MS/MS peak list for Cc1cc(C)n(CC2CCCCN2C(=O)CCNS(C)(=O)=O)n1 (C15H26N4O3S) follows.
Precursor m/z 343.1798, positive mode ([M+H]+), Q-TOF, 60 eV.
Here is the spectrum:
[
81.070 , 21
82.066 , 27
97.089 , 21
98.097 , 817
108.012 , 34
140.107 , 169
152.107 , 999
]
